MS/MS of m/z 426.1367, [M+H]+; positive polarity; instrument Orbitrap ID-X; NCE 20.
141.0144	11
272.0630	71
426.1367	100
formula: C21H17F2N5O3
precursor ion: C21H18F2N5O3+
rdbe: 15
groups: amide, benzene ring, furan, pyrazole, pyrimidine, aryl fluoride
smiles: CC(C)c1cc(=O)nc(-n2nc(-c3ccco3)cc2NC(=O)c2ccc(F)cc2F)[nH]1
